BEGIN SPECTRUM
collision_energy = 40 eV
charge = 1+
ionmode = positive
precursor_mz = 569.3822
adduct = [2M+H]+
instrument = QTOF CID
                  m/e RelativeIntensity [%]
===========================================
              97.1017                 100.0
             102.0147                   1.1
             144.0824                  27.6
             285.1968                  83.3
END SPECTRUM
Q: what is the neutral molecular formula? C18H24N2O. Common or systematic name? 1-ethyl-N-[2-(1H-indol-3-yl)ethyl]cyclopentane-1-carboxamide. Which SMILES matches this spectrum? CCC1(C(=O)NCCc2c[nH]c3ccccc23)CCCC1.
